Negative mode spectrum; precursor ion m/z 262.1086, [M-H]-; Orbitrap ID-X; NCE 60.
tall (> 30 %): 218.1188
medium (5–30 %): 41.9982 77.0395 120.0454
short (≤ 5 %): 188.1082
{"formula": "C14H17NO4", "groups": "carboxylic acid; amide; benzene ring", "smiles": "C1(NC(=O)c2ccc(C(=O)O)cc2)CCOC1(C)C"}
